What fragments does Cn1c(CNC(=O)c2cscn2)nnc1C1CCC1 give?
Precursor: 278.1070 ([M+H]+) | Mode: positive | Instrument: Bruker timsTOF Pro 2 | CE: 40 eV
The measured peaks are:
n	Ion m/z	Intensity
1	122.072	100
2	111.985	27
3	150.103	16
4	250.076	12
5	110.072	11
6	165.078	8
7	68.050	6
8	141.013	3
9	138.102	3
